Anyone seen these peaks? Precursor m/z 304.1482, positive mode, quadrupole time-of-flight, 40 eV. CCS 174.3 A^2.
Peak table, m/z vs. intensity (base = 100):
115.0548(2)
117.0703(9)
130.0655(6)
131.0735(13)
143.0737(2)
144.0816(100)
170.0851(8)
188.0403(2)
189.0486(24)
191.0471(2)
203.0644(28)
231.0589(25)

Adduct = [M+H]+
Precursor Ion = C16H22N3OS+
Formula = C16H21N3OS
Rdbe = 8
Smiles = Cc1cccc(-n2ccnc2SCC(=O)N(CC)CC)c1
